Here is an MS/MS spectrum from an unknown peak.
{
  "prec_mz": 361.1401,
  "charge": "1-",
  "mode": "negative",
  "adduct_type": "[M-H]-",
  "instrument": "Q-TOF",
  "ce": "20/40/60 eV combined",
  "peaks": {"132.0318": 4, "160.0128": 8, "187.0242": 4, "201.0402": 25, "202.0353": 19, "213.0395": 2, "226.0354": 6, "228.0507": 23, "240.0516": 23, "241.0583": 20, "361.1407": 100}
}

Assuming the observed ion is [M-H]-, M is 361.1401 + 1.0073 = 362.1474 Da.
92 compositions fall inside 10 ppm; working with C17H17F3N6 (+1.9 ppm; RDBE 11).
Assign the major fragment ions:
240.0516 C9H5F3N5-, loss of C8H11N
228.0507 C8H5F3N5-, loss of C9H11N
226.0354 C8H3F3N5-, loss of C9H13N
202.0353 C6H3F3N5-, loss of C11H13N
201.0402 C7H4F3N4-, loss of C10H12N2
Portions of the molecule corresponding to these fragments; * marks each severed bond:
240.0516 *CCC(*)Nc1cc(C(F)(F)F)nc2ncnn12
228.0507 *CC(*)Nc1cc(C(F)(F)F)nc2ncnn12
226.0354 *CC(*)Nc1cc(C(F)(F)F)nc2ncnn12
202.0353 *Nc1cc(C(F)(F)F)nc2ncnn12
Conclusion: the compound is C1CC(Nc2cc(C(F)(F)F)nc3ncnn23)C(c2ccccc2)N1C, formula C17H17F3N6.
